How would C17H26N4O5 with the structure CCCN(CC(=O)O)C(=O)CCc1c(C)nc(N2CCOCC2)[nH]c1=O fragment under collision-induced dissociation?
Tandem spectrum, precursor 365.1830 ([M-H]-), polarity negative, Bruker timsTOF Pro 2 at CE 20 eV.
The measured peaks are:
strong (>30%): 116.0713
medium (5-30%): 365.1825 321.1926 248.1041
Collision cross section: 193.5
